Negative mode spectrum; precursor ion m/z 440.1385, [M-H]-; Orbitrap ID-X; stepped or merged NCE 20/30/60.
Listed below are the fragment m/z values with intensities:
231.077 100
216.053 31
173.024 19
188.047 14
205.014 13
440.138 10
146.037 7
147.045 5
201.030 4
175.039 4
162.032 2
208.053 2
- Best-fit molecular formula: C23H24ClN3O4
- Elucidated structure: c1(=O)ccc(-c2ccc(OC)c(OC)c2)nn1CCCC(=O)Nc1cccc(Cl)c1C
